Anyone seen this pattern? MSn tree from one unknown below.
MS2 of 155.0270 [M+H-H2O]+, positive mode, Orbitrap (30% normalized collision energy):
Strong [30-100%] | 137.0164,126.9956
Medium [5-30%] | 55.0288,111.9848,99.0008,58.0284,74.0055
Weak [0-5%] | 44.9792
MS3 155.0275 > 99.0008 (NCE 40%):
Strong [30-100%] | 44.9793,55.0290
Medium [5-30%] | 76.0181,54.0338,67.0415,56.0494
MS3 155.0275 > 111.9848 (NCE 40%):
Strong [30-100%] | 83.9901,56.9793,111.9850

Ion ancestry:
C6H7N2OS+ -(C3H4O)-> C3H3N2S+
C6H7N2OS+ -(C2H5N)-> C4H2NOS+
Question: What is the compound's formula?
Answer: C6H8N2O2S
Question: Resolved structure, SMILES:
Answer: CCNc1scnc1C(=O)O
